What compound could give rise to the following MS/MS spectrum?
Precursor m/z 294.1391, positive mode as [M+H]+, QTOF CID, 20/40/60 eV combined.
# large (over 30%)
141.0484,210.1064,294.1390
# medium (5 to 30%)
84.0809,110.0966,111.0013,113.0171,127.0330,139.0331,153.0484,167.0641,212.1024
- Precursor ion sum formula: C13H20N5OS+
- Fragmentation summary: 210.1064 C10H16N3S+, 153.0484 C7H9N2S+, 141.0484 C6H9N2S+, 113.0171 C4H5N2S+, 84.0809 C5H10N+
- State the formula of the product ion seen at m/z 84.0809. C5H10N+
- Determine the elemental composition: C13H19N5OS
- how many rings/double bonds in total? 7
- Does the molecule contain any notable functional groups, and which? tertiary amine; thiazole
- Name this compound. 1-[1-(5-methyl-1,2,4-oxadiazol-3-yl)ethyl]-4-(1,3-thiazol-2-yl)-1,4-diazepane
- Molecular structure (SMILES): Cc1nc(C(C)N2CCCN(c3nccs3)CC2)no1
